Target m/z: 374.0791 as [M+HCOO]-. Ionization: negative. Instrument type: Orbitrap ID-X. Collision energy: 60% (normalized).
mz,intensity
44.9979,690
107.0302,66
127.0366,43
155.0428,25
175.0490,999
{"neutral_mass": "329.0810", "formula": "C14H14F3N3OS", "smiles": "c1sccc1C(=O)NCCn1nc(C(F)(F)F)cc1C1CC1"}
